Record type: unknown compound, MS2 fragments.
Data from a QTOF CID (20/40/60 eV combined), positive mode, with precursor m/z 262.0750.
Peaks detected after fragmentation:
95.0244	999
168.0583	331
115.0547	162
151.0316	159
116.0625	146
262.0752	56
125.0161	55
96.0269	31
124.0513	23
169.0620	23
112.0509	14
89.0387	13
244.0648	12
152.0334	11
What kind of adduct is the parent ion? [M+H]+
Give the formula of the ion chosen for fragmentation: C13H13ClN3O+
What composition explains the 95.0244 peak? C4H3N2O+
Which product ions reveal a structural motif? 125.0161 = chlorobenzyl
Which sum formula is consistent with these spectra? C13H12ClN3O
Identify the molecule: N-[2-(3-chlorophenyl)cyclopropyl]-1H-pyrazole-3-carboxamide
Can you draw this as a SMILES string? O=C(NC1CC1c1cccc(Cl)c1)c1cc[nH]n1
